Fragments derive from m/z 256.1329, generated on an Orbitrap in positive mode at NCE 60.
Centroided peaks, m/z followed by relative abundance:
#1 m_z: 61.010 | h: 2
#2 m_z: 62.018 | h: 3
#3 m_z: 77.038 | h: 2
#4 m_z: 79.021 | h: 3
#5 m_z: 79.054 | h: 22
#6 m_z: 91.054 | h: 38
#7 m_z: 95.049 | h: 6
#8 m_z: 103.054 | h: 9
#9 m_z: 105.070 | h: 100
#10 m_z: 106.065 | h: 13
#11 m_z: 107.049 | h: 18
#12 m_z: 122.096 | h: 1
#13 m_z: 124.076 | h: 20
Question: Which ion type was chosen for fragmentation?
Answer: [M+H]+
Question: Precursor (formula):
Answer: C16H18NO2+
Question: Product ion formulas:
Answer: 105.070 C8H9+; 91.054 C7H7+; 79.054 C6H7+
Question: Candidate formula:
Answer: C16H17NO2
Question: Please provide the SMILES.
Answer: Cc1ccc(O)c(NC(=O)CCc2ccccc2)c1
Question: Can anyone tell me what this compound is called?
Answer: N-(2-hydroxy-5-methylphenyl)-3-phenylpropanamide
